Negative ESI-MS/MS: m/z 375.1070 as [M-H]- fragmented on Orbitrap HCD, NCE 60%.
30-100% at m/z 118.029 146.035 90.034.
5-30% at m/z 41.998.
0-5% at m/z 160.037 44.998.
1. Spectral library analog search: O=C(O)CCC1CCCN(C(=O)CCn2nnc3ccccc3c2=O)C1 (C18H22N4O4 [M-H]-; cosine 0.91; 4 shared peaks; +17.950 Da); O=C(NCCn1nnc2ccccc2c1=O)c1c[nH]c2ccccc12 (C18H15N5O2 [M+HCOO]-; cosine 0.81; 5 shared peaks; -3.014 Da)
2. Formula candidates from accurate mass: C18H15F3N4O2 (-1.2 ppm), C15H24F4O2S2 (-2.9 ppm), C10H22FN4O8P (-4.4 ppm), C22H23Cl2F (-4.8 ppm), C14H17N8O3P (-4.9 ppm); 68 CHNOPSFCl formulas within 5 ppm
3. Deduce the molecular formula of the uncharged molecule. C18H15F3N4O2
4. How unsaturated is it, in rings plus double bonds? 12
5. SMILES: C(=O)(CCCn1nnc2ccccc2c1=O)Nc1ccc(C(F)(F)F)cc1
